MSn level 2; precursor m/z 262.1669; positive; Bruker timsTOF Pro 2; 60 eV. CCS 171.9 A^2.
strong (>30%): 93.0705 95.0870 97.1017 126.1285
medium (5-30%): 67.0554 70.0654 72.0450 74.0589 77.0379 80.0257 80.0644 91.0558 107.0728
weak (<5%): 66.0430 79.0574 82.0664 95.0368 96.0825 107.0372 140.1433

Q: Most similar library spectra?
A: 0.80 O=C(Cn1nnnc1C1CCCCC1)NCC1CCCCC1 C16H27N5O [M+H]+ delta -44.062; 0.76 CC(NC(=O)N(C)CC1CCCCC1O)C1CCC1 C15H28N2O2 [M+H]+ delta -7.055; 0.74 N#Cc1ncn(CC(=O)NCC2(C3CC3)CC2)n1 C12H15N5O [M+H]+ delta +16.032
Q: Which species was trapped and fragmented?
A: [M+H]+
Q: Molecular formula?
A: C13H19N5O
Q: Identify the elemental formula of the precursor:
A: C13H20N5O+
Q: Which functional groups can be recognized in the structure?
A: amide, nitrile
Q: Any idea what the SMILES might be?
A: CC1CCC(N(C)C(=O)Cn2cnc(C#N)n2)CC1
